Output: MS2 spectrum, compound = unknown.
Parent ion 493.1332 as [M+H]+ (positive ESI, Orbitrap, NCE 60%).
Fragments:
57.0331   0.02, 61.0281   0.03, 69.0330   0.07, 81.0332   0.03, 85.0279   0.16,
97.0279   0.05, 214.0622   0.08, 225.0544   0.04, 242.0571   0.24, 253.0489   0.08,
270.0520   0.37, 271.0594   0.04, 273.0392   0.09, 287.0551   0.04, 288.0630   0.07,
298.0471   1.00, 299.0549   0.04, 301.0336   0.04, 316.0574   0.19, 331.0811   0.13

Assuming [M+H]+, what neutral mass results? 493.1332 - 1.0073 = 492.1259 Da.
The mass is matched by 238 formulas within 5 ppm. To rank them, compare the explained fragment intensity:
C22H19F3N4O6 +0.5 ppm, 100%
C23H23F2N2O6P -0.5 ppm, 100%
C23H24O12 -1.7 ppm, 100%
Tie-break: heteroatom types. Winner C23H24O12 (-1.7 ppm, RDBE 12); runner-up C22H19F3N4O6 needs more element kinds.
How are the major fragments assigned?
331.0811 C17H15O7+, loss of an anhydrohexose (C6H10O5)
316.0574 C16H12O7+, loss of C7H13O5
298.0471 C16H10O6+, loss of C7H15O6
270.0520 C15H10O5+, loss of C8H15O7
85.0279 C4H5O2+, loss of C19H20O10
The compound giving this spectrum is 3-(beta-D-Glucopyranosyloxy)-1,7-dihydroxy-2,8-dimethoxy-6-methyl-9,10-anthracenedione, C23H24O12, SMILES COc1c(OC2OC(CO)C(O)C(O)C2O)cc2c(c1O)C(=O)c1c(cc(C)c(O)c1OC)C2=O.
